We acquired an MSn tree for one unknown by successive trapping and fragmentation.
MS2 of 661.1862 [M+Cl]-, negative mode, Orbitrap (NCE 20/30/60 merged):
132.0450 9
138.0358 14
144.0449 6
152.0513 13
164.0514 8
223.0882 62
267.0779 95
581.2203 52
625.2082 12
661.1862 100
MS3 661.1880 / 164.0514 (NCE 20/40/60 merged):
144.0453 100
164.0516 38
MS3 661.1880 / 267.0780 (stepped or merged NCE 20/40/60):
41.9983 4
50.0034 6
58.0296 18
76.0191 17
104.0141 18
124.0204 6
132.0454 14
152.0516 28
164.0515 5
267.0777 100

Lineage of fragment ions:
C31H32ClF2N4O8-, minus C22H25ClFN3O7 gives C9H7FNO-
C31H32ClF2N4O8-, minus C16H21ClF2N2O5 gives C15H11N2O3-
Formula: C31H32F2N4O8
Smiles: CC(=O)NCC1CN(c2ccc(OCC3(O)CCN(c4cc5c(cc4F)c(=O)c(C(=O)O)cn5C4CC4)CC3)c(F)c2)C(=O)O1
